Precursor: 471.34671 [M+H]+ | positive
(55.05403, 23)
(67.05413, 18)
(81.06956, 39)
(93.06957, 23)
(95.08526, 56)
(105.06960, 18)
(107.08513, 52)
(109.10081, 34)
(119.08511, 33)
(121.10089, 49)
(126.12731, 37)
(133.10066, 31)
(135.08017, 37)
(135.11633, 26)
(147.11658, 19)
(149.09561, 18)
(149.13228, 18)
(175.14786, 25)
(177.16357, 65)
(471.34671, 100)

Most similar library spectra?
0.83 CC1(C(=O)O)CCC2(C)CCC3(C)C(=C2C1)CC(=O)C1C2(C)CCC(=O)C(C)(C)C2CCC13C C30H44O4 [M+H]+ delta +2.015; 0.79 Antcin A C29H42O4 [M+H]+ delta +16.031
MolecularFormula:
C30H46O4
Major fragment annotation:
177.16357 C13H21+, 107.08513 C8H11+, 95.08526 C7H11+
Unsaturation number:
8
Biosynthetic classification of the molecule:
Terpenoids / Triterpenoids
Notes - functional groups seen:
carboxylic acid, ketone, alcohol
In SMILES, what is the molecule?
CC1(C(=O)O)CCC2(C)CCC3(C)C(=CC(=O)C4C5(C)CCC(O)C(C)(C)C5CCC43C)C2C1
Dominant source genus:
Glycyrrhiza
Instrument:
Orbitrap ID-X, MSn scans merged into one pseudo-MS2
CE:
merged NCE 20/40/45/60
